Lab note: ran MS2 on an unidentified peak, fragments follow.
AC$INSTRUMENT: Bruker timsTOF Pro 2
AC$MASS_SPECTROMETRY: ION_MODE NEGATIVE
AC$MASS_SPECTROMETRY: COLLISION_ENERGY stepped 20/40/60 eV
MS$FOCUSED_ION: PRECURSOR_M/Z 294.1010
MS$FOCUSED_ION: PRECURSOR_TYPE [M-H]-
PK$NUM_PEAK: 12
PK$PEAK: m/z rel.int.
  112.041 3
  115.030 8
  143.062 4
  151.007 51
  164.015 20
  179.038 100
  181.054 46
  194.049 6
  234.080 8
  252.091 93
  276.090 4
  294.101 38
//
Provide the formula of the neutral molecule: C14H18ClN3O2. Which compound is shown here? N-[5-chloro-2-(cyclopropylamino)phenyl]-2-(N-methylacetamido)acetamide. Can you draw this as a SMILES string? CC(=O)N(C)CC(=O)Nc1cc(Cl)ccc1NC1CC1.
